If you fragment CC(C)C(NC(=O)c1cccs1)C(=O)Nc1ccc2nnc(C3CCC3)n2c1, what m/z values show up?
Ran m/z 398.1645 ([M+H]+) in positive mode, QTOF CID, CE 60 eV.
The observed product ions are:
intense [above 30% of base peak]: 110.9906 [C5H3OS+],187.0626 [C9H7N4O+]. moderate [5-30%]: 81.0458,108.0563,134.0360,161.0834 [C8H9N4+],162.1032,200.0703,215.0935 [C11H11N4O+],215.1302 [C12H15N4+],271.0653. faint [below 5%]: 106.0410.
Ion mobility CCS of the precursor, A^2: 204.0
